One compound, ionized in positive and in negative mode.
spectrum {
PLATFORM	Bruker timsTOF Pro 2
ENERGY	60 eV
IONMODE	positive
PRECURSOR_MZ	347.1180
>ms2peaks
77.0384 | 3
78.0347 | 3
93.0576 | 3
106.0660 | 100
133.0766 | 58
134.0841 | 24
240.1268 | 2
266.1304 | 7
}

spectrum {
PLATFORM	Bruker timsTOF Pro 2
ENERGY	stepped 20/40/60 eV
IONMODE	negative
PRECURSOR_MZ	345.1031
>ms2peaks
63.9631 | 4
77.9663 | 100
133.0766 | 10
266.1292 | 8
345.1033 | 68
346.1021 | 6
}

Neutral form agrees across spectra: 346.1107 from 347.1180 as [M+H]+; 346.1104 from 345.1031 as [M-H]-.
{"formula": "C16H18N4O3S", "fragments": "from the [M-H]- precursor, 266.1292 C16H16N3O-; 133.0766 C8H9N2-; 77.9663 NO2S-; 63.9631 O2S-", "smiles": "NS(=O)(=O)N1CCc2ccc(NC(=O)CCc3ccncc3)cc21"}
